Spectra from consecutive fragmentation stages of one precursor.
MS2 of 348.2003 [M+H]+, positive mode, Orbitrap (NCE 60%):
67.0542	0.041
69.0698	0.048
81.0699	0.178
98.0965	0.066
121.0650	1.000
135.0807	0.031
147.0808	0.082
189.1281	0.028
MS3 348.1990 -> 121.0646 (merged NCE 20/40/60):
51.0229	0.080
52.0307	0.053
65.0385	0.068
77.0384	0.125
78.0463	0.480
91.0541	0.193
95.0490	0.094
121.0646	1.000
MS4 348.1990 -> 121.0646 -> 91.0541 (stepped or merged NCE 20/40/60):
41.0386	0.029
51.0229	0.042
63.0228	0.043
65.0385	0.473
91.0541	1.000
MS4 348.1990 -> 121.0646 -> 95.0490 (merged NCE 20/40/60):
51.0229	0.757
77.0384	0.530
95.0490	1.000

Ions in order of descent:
C20H30NO2S+ -(C12H21NOS)-> C8H9O+ -(CH2O)-> C7H7+
C20H30NO2S+ -(C12H21NOS)-> C8H9O+ -(C2H2)-> C6H7O+
{"formula": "C20H29NO2S", "smiles": "COc1ccc(C2CCCCN(C(=O)CSC3CCCC3)C2)cc1"}
